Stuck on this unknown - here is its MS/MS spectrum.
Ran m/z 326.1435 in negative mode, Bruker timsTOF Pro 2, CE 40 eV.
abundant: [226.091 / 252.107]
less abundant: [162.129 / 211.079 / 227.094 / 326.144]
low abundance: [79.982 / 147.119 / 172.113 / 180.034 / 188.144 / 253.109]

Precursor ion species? [M-H]-
Candidate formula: C16H25NO4S
Structure, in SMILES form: Cc1ccc(C(C)(C)C)cc1S(=O)(=O)NC1CC(O)C(O)C1
